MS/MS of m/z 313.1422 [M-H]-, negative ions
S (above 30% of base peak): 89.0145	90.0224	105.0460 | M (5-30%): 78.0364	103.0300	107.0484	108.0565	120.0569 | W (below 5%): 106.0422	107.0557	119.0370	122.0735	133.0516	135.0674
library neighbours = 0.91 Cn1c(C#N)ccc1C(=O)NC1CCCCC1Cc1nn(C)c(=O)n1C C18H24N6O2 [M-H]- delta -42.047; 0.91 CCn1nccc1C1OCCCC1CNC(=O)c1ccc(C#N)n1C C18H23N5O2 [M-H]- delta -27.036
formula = C15H18N6O2
fragments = 105.0460 C6H5N2-; 90.0224 C5H2N2-; 89.0145 C5HN2-
smiles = CN(CC1OCCC1c1ncn[nH]1)C(=O)c1ccc(C#N)n1C
instrument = Bruker timsTOF Pro 2
collision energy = 60 eV
ccs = 173.3
